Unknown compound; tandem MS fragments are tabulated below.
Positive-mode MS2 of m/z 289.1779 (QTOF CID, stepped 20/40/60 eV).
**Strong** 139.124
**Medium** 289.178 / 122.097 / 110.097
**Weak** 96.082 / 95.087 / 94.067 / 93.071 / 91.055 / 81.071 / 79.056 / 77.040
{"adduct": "[M+H]+", "precursor_ion": "C14H21N6O+", "formula": "C14H20N6O", "rdbe": "8", "groups": "primary amine; tertiary amine; pyrrolidine", "smiles": "Cn1ccn2c(CN3CC(N)C4(CCC4)C3)nnc2c1=O"}
